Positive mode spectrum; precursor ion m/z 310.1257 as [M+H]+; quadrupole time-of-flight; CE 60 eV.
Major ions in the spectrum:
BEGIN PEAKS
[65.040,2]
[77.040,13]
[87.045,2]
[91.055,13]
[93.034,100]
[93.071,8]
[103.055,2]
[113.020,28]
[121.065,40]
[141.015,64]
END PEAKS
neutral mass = 309.1176
precursor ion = C16H18F2NO3+
fragments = 141.015 C7H3F2O+; 121.065 C8H9O+; 113.020 C6H3F2+
formula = C16H17F2NO3
rdbe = 8
groups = ester, amide, methoxy, benzene ring, aryl fluoride
smiles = COC(=O)C1C2CCC(C2)C1NC(=O)c1c(F)cccc1F
